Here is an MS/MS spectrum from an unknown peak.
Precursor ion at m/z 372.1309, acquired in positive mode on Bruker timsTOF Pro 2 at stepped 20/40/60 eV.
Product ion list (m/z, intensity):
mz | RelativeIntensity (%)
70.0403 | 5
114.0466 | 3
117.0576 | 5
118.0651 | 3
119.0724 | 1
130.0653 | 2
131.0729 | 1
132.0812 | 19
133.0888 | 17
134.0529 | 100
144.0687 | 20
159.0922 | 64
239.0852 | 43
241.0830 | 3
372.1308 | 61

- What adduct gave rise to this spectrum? [M+H]+
- What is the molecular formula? C15H19F2N5O2S
- Structure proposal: S(C)(=O)(=O)N1CCc2c(cccc2NCc2ncnn2CC(F)F)C1
